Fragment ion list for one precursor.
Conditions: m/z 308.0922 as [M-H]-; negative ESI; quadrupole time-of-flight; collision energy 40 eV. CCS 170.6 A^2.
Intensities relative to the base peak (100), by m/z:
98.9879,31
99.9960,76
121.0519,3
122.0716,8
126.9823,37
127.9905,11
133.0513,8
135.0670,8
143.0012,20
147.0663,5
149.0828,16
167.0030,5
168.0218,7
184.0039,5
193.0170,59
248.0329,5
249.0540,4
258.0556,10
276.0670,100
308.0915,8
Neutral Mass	309.0993
Precursor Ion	C13H15ClN5O2-
Fragments	276.0670 C12H11ClN5O-, 193.0170 C9H6ClN2O-, 99.9960 C4H3ClN-
Neutral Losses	CH4O (methanol) to 276.0670
Formula	C13H16ClN5O2
Smiles	COC1CC(c2nncn2C)N(C(=O)c2cc(Cl)c[nH]2)C1
Name	3-[(2S,4R)-1-(4-chloro-1H-pyrrole-2-carbonyl)-4-methoxypyrrolidin-2-yl]-4-methyl-4H-1,2,4-triazole
